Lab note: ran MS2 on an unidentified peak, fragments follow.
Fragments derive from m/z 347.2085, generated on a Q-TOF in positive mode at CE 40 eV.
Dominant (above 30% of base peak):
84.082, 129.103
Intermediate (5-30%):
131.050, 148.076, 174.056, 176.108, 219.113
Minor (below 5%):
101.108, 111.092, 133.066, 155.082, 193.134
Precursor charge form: [M+H]+
Write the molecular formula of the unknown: C18H26N4O3
Structure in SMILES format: CN(C)C(=O)c1cccc(CCNC(=O)NC2CCCCNC2=O)c1
